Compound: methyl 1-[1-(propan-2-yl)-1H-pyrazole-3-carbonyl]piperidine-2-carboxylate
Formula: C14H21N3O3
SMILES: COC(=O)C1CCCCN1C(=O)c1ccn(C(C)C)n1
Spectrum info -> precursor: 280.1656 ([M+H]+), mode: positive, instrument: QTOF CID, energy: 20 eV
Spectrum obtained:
MZ | RA (%) | ion
:--- | :--- | :---
95.0247 | 8 | C4H3N2O+
137.0717 | 92 | C7H9N2O+
220.1451 | 100 | C12H18N3O+
248.1398 | 22 | C13H18N3O2+
280.1661 | 23 | C14H22N3O3+
